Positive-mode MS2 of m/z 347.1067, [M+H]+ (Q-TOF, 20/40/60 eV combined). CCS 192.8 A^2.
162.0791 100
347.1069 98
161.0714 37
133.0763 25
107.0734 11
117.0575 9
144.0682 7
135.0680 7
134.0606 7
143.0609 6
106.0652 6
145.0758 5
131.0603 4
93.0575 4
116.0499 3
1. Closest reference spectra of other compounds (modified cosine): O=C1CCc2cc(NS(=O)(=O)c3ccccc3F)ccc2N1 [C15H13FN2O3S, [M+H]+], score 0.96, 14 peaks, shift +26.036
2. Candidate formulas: C12H21F3N2O2S2 (-0.7 ppm), C9H20ClFN6O3S (+1.2 ppm), C17H18N2O4S (+2.0 ppm), C14H25ClF2OS2 (-2.7 ppm), C13H22Cl2F2N2O2 (-9.3 ppm); 94 CHNOPSFCl formulas within 10 ppm
3. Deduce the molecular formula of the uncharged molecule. C17H18N2O4S
4. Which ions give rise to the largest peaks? 162.0791 C9H10N2O+; 161.0714 C9H9N2O+; 144.0682 C9H8N2+; 135.0680 C8H9NO+; 134.0606 C8H8NO+; 133.0763 C8H9N2+; 117.0575 C8H7N+; 107.0734 C7H9N+
5. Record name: 4-ethoxy-N-(2-oxo-1,2,3,4-tetrahydroquinolin-6-yl)benzene-1-sulfonamide
6. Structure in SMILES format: CCOc1ccc(S(=O)(=O)Nc2ccc3c(c2)CCC(=O)N3)cc1
